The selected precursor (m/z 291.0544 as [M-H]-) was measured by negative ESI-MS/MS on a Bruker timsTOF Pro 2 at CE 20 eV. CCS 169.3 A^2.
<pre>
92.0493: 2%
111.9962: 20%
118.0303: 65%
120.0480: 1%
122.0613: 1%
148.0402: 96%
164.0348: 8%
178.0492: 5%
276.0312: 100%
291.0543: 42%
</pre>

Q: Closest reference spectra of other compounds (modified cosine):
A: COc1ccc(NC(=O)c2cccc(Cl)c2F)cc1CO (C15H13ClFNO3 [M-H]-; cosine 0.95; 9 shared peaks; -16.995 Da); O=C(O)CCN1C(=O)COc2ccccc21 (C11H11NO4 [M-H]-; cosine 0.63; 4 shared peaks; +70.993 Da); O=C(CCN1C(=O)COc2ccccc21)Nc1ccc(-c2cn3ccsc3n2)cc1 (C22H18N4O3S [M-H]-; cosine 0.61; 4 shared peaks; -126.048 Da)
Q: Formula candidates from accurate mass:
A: C14H13ClN2O3 (+0.7 ppm), C13H18Cl2O3 (-5.6 ppm), C7H15F2N2O6P (-6.5 ppm); 60 CHNOPSFCl formulas within 10 ppm
Q: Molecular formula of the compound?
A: C14H13ClN2O3
Q: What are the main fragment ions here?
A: 276.0312 C13H9ClN2O3-, 148.0402 C8H6NO2-, 118.0303 C7H4NO-
Q: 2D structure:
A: c1cc(C(=O)Nc2ccc(OC)c(CO)c2)c(Cl)cn1
